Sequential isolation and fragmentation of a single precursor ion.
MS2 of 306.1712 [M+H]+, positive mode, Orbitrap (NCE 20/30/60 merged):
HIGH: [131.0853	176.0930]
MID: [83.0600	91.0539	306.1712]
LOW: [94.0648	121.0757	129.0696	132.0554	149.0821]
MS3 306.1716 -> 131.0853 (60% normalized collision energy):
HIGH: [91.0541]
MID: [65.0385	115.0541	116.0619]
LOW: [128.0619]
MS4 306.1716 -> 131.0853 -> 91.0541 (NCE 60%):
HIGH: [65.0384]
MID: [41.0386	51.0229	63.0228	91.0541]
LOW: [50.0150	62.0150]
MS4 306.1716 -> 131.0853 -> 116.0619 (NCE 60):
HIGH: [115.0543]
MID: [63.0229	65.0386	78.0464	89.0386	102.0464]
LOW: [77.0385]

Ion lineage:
C18H20N5+ -(C8H9N5)-> C10H11+ -(C3H4)-> C7H7+
C18H20N5+ -(C8H9N5)-> C10H11+ -(CH3)-> C9H8+
{"formula": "C18H19N5", "smiles": "Cc1cnn(-c2cc(NC3CCCc4ccccc43)ncn2)c1"}
